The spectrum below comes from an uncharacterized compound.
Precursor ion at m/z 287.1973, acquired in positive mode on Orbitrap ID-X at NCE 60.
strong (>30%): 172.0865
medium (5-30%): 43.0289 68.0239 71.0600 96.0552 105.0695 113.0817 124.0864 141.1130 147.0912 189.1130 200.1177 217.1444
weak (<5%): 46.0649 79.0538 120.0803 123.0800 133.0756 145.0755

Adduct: [M+H]+
Precursor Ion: C15H23N6+
Formula: C15H22N6
Groups: aniline nitrogen, benzene ring
Smiles: C(C)Nc1nc(NCC)nc(Nc2ccc(C)c(C)c2)n1
